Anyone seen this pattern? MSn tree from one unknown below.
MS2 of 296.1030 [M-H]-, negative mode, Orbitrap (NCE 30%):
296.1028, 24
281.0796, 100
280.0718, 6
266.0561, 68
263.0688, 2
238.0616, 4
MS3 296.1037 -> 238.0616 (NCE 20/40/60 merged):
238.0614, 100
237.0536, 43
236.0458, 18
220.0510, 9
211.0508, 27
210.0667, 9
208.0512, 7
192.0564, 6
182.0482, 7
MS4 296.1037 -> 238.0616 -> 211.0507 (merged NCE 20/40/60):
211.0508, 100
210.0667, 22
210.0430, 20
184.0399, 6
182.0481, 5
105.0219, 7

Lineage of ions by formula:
C16H14N3O3- -(C3H6O)-> C13H8N3O2- -(CHN)-> C12H7N2O2-
Formula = C16H15N3O3
Smiles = COc1cc2ncnc(Nc3ccc(O)cc3)c2cc1OC
Name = JANEX-1
